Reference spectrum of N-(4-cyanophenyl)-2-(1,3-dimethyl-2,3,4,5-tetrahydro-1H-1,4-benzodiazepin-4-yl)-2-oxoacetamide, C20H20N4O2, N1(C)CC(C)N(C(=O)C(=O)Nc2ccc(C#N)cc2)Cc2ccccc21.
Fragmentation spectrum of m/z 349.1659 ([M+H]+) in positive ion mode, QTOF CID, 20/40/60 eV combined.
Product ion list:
[91.0548,0.076][C7H7+] [118.0658,0.061][C8H8N+] [120.0814,0.314][C8H10N+] [132.0815,0.092][C9H10N+]
[134.0970,0.069][C9H12N+] [144.0815,0.228][C10H10N+] [145.0877,0.481][C10H11N+] [160.1122,0.812][C11H14N+]
[203.1189,0.399][C12H15N2O+] [230.0934,0.528][C12H12N3O2+] [349.1663,1.000][C20H21N4O2+]
